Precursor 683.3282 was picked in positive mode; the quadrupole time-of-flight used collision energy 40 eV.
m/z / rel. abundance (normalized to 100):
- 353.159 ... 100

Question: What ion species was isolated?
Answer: [2M+Na]+
Question: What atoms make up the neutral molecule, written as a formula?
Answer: C17H22N4O3
Question: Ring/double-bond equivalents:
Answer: 9
